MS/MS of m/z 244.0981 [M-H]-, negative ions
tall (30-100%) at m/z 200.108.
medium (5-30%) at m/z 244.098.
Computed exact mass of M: 245.1052
Which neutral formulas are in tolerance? C6H17ClFN5O2 (-0.4 ppm), C14H15NO3 (+0.7 ppm), C12H17F2NS (+1.6 ppm); 12 CHNOPSFCl formulas within 10 ppm
Formula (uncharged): C14H15NO3
Determine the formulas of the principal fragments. 200.108 C13H14NO-
Which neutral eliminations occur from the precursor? CO2 (carbon dioxide) to 200.108
Molecule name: 4-(4-methylidenepiperidine-1-carbonyl)benzoic acid
Propose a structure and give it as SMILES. C=C1CCN(C(=O)c2ccc(C(=O)O)cc2)CC1
Instrument: Bruker timsTOF Pro 2
Energy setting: 20 eV
Collision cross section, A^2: 166.5
